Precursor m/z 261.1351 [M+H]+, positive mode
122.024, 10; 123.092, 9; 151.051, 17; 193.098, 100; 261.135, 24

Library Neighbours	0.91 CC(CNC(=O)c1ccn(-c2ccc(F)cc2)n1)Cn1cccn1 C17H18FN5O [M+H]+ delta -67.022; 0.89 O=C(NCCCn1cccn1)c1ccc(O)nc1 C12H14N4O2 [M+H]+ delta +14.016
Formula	C13H16N4O2
Precursor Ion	C13H17N4O2+
Smiles	O=C(NCC(C)Cn1cccn1)c1cccnc1O
Name	2-hydroxy-N-[2-methyl-3-(1H-pyrazol-1-yl)propyl]pyridine-3-carboxamide
Instrument	Bruker timsTOF Pro 2
Collision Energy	20 eV
Ccs	156.2
